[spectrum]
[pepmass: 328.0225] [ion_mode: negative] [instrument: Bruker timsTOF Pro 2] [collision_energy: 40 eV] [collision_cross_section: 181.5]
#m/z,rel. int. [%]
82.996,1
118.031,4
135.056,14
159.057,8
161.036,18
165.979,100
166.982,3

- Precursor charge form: [M-H]-
- m/z 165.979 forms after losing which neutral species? C8H6N2O2
- What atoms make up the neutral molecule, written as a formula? C15H11N3O2S2
- What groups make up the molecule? amide; benzene ring; thiophene; thiazole
- Top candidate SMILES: NC(=O)c1cccc(NC(=O)c2csc(-c3cccs3)n2)c1
